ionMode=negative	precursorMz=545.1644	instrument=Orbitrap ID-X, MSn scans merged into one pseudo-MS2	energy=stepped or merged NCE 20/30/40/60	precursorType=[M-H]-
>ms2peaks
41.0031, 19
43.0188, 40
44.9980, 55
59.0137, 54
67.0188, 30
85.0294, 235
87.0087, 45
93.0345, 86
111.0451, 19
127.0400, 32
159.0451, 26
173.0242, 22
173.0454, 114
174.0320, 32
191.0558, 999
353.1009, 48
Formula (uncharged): C27H30O12. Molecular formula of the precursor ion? C27H29O12-. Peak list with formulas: 191.0558 C7H11O6-; 173.0454 C7H9O5-; 85.0294 C4H5O2-. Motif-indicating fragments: 191.0558 = quinate, 59.0137 = acetate or sugar cross-ring ion. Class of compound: Phenylpropanoids and polyketides > 2-arylbenzofuran flavonoids. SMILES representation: COc1cc(C2Oc3c(OC)cc(C=CC(=O)OC4CC(O)(C(=O)O)CC(O)C4O)cc3C2CO)ccc1O.
